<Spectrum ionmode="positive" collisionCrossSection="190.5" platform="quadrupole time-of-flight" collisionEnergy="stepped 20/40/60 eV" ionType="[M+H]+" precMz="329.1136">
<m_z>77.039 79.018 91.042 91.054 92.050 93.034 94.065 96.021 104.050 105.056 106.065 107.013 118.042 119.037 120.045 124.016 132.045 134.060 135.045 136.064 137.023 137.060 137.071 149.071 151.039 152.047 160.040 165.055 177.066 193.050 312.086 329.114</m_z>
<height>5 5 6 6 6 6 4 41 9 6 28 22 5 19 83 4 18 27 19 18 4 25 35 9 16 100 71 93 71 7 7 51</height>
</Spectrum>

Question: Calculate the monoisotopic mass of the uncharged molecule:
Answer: 328.1059
Question: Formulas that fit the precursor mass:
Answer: C17H16N2O5 (+1.2 ppm), C15H21O6P (-3.8 ppm), C16H21ClO5 (-4.4 ppm); 68 CHNOPSFCl formulas within 10 ppm
Question: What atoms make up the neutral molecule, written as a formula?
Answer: C17H16N2O5
Question: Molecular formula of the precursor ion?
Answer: C17H17N2O5+
Question: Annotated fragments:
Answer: 165.055 C9H9O3+; 152.047 C8H8O3+; 120.045 C7H6NO+
Question: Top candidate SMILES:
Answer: NC(=O)c1ccc(NC(=O)COc2ccc3c(c2)OCCO3)cc1
Question: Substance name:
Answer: 4-[2-(2,3-dihydro-1,4-benzodioxin-6-yloxy)acetamido]benzamide
